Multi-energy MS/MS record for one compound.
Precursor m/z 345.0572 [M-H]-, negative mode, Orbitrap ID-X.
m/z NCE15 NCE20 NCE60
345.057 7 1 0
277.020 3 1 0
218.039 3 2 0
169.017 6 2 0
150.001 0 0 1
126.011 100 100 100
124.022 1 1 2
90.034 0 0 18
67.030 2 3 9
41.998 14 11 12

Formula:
C16H15ClN4OS
Structure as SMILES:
O=C(NCC(c1ccsc1)n1cccn1)Nc1ccccc1Cl
Best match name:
1-(2-chlorophenyl)-3-[2-(1H-pyrazol-1-yl)-2-(thiophen-3-yl)ethyl]urea
